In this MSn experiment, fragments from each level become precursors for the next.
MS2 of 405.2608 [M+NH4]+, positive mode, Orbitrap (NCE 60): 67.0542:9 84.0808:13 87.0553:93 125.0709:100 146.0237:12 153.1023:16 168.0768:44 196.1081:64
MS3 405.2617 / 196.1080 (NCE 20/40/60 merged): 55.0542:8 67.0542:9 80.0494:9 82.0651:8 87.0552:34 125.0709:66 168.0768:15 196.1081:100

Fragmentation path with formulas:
C20H33N6O3+, minus C11H19N3O gives C9H14N3O2+
{"formula": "C20H29N5O3", "smiles": "CC(C)(C)NC(=O)c1cccc(NC(=O)N2CCC(N3CCNC3=O)CC2)c1"}
